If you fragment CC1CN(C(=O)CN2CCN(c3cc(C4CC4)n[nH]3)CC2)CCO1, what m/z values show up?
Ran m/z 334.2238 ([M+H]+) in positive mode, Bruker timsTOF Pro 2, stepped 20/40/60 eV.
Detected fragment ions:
  334.2239  100.0
  205.1453  81.6
  190.1218  48.2
  175.0987  16.6
  162.1030  13.7
  150.1030  13.5
  124.0872  9.8
  70.0650  7.6
  134.0716  7.5
  82.0650  5.3
  176.1079  3.8
  148.0877  3.6
  177.1144  3.1
  189.1143  2.9
  174.1032  2.8
  136.0881  2.5
  80.0493  2.2
  122.0717  2.1
CCS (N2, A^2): 190.2
